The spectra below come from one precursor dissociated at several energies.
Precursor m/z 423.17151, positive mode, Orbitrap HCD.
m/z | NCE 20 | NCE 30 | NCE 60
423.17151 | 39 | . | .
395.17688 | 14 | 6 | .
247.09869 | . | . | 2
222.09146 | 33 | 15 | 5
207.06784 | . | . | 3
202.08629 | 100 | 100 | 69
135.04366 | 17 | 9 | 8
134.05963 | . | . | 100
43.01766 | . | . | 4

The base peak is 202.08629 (C12H12NO2+) when the collision energy is low and 134.05963 (C8H8NO+) when it is high.
Precursor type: [M+H-H2O]+
Neutral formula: C27H24N2O4
Compound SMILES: COc1ccc(-c2nc(CN3C(=O)C(O)(c4ccc(C)cc4)c4ccccc43)c(C)o2)cc1
